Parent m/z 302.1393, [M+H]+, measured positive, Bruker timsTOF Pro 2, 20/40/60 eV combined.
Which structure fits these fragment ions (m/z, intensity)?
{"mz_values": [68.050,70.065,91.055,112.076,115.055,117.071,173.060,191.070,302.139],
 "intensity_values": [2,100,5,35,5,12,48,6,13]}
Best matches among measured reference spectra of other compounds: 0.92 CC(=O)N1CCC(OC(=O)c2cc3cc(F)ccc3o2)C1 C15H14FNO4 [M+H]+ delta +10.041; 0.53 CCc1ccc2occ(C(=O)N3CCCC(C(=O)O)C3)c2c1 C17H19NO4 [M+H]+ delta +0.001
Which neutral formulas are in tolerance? C17H19NO4 (+2.0 ppm), C11H21F2NO6 (-5.5 ppm), C9H24ClN5O2S (-6.3 ppm), C14H23NO4S (-9.2 ppm), C11H24ClNO6 (+9.3 ppm); 32 CHNOPSFCl formulas within 10 ppm
Deduce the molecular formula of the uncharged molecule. C17H19NO4
Formula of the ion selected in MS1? C17H20NO4+
SMILES: CC(=O)N1CCC(OC(=O)c2cc3cc(C)c(C)cc3o2)C1
